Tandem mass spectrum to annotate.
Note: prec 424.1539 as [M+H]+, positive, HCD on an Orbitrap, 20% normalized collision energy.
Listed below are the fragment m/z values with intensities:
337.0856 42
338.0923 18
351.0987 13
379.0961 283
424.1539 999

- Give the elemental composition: C22H22ClN5O2
- Compound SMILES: O(C)c1ccc2c(c1)C(c1ccc(Cl)cc1)=NC(CC(=O)NCC)c1nnc(C)n1-2
